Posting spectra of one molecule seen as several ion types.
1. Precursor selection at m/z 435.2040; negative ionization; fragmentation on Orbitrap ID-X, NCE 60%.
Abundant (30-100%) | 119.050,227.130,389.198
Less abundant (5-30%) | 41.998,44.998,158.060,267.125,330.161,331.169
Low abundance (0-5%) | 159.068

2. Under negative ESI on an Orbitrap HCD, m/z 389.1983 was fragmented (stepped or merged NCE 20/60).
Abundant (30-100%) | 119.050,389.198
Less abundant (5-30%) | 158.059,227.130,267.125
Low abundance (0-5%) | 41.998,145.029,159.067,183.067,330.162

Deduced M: 390.2058 from 435.2040 as [M+HCOO]-; 390.2056 from 389.1983 as [M-H]-.
{"formula": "C23H26N4O2", "fragments": "from the [M+HCOO]- precursor, 389.198 C23H25N4O2-; 267.125 C15H15N4O-; 227.130 C13H15N4-; 119.050 C8H7O-; 41.998 CNO-", "name": "3-(4-METHOXYPHENYL)-N-[4-(PIPERIDIN-1-YL)QUINAZOLIN-6-YL]PROPANAMIDE", "smiles": "C1CCN(c2ncnc3ccc(NC(=O)CCc4ccc(OC)cc4)cc23)CC1"}
